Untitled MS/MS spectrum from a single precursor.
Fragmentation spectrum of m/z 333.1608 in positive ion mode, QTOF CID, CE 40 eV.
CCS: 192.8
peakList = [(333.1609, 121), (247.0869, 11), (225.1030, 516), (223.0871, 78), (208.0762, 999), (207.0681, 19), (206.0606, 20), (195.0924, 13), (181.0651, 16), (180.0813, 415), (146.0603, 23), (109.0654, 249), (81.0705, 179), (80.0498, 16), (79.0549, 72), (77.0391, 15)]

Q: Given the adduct [M+H]+, what is the neutral mass? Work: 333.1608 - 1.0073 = 332.1535 Da.
51 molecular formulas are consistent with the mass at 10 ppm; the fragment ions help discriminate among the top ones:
C12H22FN6O2P +2.8 ppm, 93%
C21H20N2O2 +3.1 ppm, 90%
C11H18F2N8O2 +4.4 ppm, 90%
Fragment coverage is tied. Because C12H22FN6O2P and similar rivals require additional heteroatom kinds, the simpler C21H20N2O2 is chosen (+3.1 ppm; RDBE 13).
Identify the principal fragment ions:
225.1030 C14H13N2O+, loss of C7H8O
223.0871 C14H11N2O+, loss of C7H10O
208.0762 C14H10NO+, loss of C7H11NO
180.0813 C13H10N+, loss of C8H11NO2
109.0654 C7H9O+, loss of C14H12N2O
81.0705 C6H9+, loss of C15H12N2O2
79.0549 C6H7+, loss of C15H14N2O2
Suggested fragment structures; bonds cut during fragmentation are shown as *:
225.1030 *NC(c1cccnc1)c1cc2ccccc2o1
223.0871 *NC(c1cccnc1)c1cc2ccccc2o1
208.0762 *C(c1cccnc1)c1cc2ccccc2o1
109.0654 *C(=O)C1C2CCCC21
Confirmed: O=C(NC(c1cccnc1)c1cc2ccccc2o1)C1C2CCCC21 (C21H20N2O2).
